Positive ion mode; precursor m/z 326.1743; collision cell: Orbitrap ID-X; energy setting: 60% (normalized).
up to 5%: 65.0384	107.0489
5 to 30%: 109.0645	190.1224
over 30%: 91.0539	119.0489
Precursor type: [M+H]+. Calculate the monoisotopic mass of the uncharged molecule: 325.1678. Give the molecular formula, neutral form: C20H23NO3. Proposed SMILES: c1cccc(C)c1C(=O)OCC(CC)NC(=O)c1ccccc1C.
